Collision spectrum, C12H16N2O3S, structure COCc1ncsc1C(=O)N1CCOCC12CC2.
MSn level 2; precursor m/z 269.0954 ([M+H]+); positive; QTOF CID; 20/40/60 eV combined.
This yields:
70.9957 (9)  97.0112 (7)  98.0066 (15) [C4H4NS+]  110.0068 (3) [C5H4NS+]  111.0271 (3)  124.0221 (3)  126.0014 (89) [C5H4NOS+]  138.0015 (4) [C6H4NOS+]  144.0483 (3)  156.0120 (7) [C6H6NO2S+]  237.0698 (100) [C11H13N2O2S+]
CCS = 154.9
